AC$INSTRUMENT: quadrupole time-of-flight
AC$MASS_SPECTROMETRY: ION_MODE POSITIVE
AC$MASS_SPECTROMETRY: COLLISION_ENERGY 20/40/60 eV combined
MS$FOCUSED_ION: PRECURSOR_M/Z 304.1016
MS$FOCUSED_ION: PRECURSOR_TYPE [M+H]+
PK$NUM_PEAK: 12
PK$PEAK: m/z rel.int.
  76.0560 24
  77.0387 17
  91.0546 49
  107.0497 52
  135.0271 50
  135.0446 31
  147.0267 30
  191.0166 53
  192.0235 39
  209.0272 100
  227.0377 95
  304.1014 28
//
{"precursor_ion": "C13H19FNO4S+", "fragments": "227.0377 C10H11O4S+, 209.0272 C10H9O3S+, 191.0166 C10H7O2S+, 91.0546 C7H7+, 76.0560 C3H7FN+", "formula": "C13H18FNO4S", "smiles": "CC(C)c1ccc(C(=O)O)cc1S(=O)(=O)N(C)CCF"}
